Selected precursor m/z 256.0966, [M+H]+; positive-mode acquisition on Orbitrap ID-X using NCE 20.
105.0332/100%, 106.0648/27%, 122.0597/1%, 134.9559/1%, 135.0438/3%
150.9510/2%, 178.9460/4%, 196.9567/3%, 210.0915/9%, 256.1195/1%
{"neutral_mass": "255.0895", "formula": "C15H13NO3", "fragments": "210.0915 C14H12NO+, 106.0648 C7H8N+, 105.0332 C7H5O+", "neutral_losses": "CH2O2 (formic acid (or H2O + CO)) to 210.0915", "class": "Benzoic acids and derivatives", "smiles": "O=C(NC(C(=O)O)c1ccccc1)c1ccccc1"}
